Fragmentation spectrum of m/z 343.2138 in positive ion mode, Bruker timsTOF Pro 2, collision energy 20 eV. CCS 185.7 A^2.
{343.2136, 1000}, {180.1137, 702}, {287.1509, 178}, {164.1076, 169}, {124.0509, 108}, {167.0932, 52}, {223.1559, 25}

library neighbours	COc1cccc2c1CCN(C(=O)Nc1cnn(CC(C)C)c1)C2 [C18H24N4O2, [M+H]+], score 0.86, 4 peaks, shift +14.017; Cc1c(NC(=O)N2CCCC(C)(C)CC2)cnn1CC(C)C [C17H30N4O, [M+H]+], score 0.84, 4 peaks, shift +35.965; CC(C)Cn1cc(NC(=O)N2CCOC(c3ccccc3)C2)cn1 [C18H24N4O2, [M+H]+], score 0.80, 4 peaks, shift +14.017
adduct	[M+H]+
formula	C19H26N4O2
fragments	287.1509 C15H19N4O2+, 180.1137 C9H14N3O+, 167.0932 C7H11N4O+, 164.1076 C10H14NO+, 124.0509 C5H6N3O+
smiles	CCC(C)n1ncc(NC(=O)N2CCOCC2c2ccccc2)c1C
